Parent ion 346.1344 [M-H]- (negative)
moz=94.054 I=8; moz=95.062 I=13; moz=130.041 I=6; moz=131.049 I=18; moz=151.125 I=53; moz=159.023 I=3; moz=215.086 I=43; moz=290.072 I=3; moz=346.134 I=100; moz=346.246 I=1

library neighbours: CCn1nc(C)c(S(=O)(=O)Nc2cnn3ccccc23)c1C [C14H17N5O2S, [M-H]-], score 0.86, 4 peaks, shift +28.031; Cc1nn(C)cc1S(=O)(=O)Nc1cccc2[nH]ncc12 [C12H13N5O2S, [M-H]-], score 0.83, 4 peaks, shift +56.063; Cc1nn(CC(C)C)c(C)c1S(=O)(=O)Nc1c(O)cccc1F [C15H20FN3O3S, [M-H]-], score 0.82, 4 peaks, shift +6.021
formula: C16H21N5O2S
fragments: 215.086 C9H15N2O2S-, 151.125 C9H15N2-, 130.041 C7H4N3-, 95.062 C5H7N2-, 94.054 C5H6N2-
smiles: Cc1nn(C(C)(C)C)c(C)c1S(=O)(=O)Nc1cccc2[nH]cnc12
instrument: Bruker timsTOF Pro 2
collision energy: stepped 20/40/60 eV
ccs: 180.5
